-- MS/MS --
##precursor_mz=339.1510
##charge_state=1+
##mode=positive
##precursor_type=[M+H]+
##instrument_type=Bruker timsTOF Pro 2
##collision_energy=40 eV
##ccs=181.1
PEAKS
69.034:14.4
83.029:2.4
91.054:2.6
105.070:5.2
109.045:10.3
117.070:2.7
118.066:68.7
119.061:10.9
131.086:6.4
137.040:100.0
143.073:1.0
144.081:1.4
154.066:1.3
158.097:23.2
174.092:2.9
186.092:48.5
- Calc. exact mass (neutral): 338.1431
- Ion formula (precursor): C20H20FN2O2+
- Lost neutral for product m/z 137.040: C12H14N2O
- State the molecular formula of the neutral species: C20H19FN2O2
- Predicted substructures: amide; benzene ring; aryl fluoride
- Output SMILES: Cc1ccc(-c2nc(CCNC(=O)c3ccc(C)cc3F)co2)cc1
